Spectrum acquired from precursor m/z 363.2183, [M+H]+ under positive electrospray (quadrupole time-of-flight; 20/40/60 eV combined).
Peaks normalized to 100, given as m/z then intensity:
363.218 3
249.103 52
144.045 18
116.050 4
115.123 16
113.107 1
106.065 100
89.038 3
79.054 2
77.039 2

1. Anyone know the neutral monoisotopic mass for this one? 362.2107
2. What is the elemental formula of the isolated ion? C22H27N4O+
3. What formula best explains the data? C22H26N4O
4. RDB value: 12
5. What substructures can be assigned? amide, tertiary amine, benzene ring, indole, piperazine
6. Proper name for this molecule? N-{4-[(4-ethylpiperazin-1-yl)methyl]phenyl}-1H-indole-2-carboxamide
7. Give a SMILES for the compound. N1(Cc2ccc(NC(=O)c3cc4ccccc4[nH]3)cc2)CCN(CC)CC1
